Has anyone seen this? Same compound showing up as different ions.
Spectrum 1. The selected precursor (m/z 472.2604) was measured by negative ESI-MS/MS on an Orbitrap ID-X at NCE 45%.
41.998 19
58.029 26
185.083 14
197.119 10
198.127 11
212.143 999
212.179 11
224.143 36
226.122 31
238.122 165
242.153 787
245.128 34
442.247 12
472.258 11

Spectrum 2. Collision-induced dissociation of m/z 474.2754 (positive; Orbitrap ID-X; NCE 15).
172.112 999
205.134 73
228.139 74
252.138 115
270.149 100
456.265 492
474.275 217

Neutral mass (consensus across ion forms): 473.2677 from 472.2604 as [M-H]-, 473.2681 from 474.2754 as [M+H]+
{"formula": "C29H35N3O3", "smiles": "CCc1cccc2c3c([nH]c12)C(CC)(CC(=O)NCC1CC(=O)N(Cc2ccccc2)C1)OCC3"}
